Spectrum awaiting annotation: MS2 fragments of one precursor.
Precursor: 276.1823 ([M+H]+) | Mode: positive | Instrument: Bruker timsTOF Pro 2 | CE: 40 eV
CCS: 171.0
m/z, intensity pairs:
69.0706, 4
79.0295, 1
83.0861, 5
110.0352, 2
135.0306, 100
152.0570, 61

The [M+H]+ assignment implies a neutral mass of 276.1823 - 1.0073 = 275.1750 Da.
Of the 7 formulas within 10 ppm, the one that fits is C14H21N5O (+1.5 ppm, RDBE 7).
How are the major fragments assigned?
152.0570 C5H6N5O+, loss of C9H16
135.0306 C5H3N4O+, loss of C9H19N
83.0861 C6H11+, loss of C8H11N5O
69.0706 C5H9+, loss of C9H13N5O
Rough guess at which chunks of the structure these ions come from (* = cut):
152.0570 *Nc1nc(=O)c2cn[nH]c2[nH]1
135.0306 *c1nc(=O)c2cn[nH]c2[nH]1
83.0861 *CC(*)C(C)(C)C
ID: CC(C)(C)C1CCCC1Nc1nc(=O)c2cn[nH]c2[nH]1  FORMULA: C14H21N5O
